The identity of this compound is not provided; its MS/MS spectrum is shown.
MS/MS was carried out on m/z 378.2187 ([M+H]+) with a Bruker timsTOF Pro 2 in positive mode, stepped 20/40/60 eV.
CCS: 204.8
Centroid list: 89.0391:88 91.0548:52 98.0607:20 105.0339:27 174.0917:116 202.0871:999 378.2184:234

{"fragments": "202.0871 C12H12NO2+; 174.0917 C11H12NO+; 91.0548 C7H7+; 89.0391 C7H5+", "diagnostic_ions": "105.0339 = benzoyl, 91.0548 = benzyl/tropylium", "formula": "C23H27N3O2", "rdbe": "12", "smiles": "Cc1ccccc1N1CCN(C(=O)c2ccc(CN3CCCC3=O)cc2)CC1", "name": "1-({4-[4-(2-methylphenyl)piperazine-1-carbonyl]phenyl}methyl)pyrrolidin-2-one"}
